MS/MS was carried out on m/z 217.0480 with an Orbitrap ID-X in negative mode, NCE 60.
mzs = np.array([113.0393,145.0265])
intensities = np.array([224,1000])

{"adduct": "[M-H]-", "formula": "C10H9F3O2", "fragments": "145.0265 C7H4F3-; 113.0393 C9H5-", "smiles": "CC(C(=O)O)c1ccc(C(F)(F)F)cc1", "name": "2-[4-(trifluoromethyl)phenyl]propanoic acid"}
